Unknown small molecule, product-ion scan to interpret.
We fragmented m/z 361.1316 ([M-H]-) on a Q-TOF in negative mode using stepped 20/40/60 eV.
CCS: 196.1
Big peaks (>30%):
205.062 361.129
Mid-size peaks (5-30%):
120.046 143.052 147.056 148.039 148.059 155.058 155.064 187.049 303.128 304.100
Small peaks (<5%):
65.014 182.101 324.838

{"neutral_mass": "362.1379", "precursor_ion": "C20H17N4O3-", "fragments": "205.062 C10H9N2O3-, 148.039 C8H6NO2-, 120.046 C7H6NO-", "formula": "C20H18N4O3", "rdbe": "14", "groups": "amide, benzene ring", "smiles": "NC(=O)COc1cccc(CNC(=O)c2cnnc(-c3ccccc3)c2)c1", "name": "N-{[3-(carbamoylmethoxy)phenyl]methyl}-6-phenylpyridazine-4-carboxamide"}
